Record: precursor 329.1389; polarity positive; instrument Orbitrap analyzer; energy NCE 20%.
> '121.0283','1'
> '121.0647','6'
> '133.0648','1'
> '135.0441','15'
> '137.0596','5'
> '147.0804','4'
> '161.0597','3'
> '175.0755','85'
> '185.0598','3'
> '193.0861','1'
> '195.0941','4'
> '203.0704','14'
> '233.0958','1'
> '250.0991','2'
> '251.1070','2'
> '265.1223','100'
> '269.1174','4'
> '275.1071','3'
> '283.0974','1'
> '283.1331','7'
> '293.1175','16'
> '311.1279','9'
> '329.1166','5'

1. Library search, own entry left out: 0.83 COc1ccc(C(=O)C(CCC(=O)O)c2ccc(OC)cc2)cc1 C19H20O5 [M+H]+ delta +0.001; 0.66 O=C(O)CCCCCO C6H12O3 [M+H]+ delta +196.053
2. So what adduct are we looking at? [M+H]+
3. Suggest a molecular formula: C19H20O5
4. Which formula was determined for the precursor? C19H21O5+
5. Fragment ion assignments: 293.1175 C19H17O3+; 265.1223 C18H17O2+; 203.0704 C12H11O3+; 175.0755 C11H11O2+; 135.0441 C8H7O2+
6. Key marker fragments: 135.0441 = methylenedioxybenzyl or methoxybenzoyl
7. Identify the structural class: Phenylpropanoids and polyketides > Stilbenes
8. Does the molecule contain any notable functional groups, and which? carboxylic acid; ketone; methoxy; benzene ring
9. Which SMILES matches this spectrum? C(CC(=O)O)C(C(=O)c1ccccc1OC)c1ccccc1OC
